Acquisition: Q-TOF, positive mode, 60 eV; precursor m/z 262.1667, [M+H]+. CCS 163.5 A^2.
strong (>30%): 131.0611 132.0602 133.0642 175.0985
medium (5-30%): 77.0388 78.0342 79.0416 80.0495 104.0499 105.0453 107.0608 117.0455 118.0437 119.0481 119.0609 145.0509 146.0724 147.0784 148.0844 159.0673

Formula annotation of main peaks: 175.0985 C9H11N4+; 159.0673 C8H7N4+; 79.0416 C5H5N+. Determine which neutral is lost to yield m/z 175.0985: C4H9NO. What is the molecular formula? C13H19N5O. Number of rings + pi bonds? 7. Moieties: amide, aniline nitrogen, pyridine, pyrazole. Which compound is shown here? N-ethyl-N-methyl-2-({1-methyl-1H-pyrazolo[3,4-b]pyridin-4-yl}amino)propanamide. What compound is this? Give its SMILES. CCN(C)C(=O)C(C)Nc1ccnc2c1cnn2C.
